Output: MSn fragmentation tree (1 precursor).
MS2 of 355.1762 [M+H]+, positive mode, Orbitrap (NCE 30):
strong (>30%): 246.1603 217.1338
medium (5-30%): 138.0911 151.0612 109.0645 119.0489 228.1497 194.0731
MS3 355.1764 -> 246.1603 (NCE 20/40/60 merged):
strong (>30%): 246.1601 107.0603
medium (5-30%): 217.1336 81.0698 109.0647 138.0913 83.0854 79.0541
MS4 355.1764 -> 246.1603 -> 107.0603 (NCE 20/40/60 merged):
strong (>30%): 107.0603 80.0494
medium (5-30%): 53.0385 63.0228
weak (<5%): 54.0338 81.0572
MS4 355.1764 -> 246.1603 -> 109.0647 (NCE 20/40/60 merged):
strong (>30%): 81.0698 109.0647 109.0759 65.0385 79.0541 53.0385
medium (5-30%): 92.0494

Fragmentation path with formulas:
C19H23N4O3+ -(C5H3NO2)-> C14H20N3O+ -(C8H13NO)-> C6H7N2+
C19H23N4O3+ -(C5H3NO2)-> C14H20N3O+ -(C7H11N3)-> C7H9O+
Formula: C19H22N4O3
Smiles: C12(CCNCC1)CC2C(=O)Nc1ccc(NC(=O)c2cnoc2C)cc1
